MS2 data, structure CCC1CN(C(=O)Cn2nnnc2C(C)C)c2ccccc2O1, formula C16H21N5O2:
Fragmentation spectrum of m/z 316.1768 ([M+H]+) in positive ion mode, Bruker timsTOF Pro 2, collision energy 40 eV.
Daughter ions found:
over 30%: 106.066 [C7H8N+] / 107.050 [C7H7O+] / 120.045 [C7H6NO+] / 122.061 [C7H8NO+] / 134.060 [C8H8NO+] / 150.055 [C8H8NO2+] / 162.056 [C9H8NO2+] / 176.107 [C11H14NO+] | 5 to 30%: 77.039 [C6H5+] / 79.054 [C6H7+] / 94.066 [C6H8N+] / 109.053 [C4H5N4+] / 116.050 [C8H6N+] / 132.045 [C8H6NO+] / 133.029 [C8H5O2+] / 133.052 [C6H5N4+] / 147.069 / 148.076 [C9H10NO+] / 162.092 [C10H12NO+] / 164.107 [C10H14NO+]
CCS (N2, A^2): 178.4
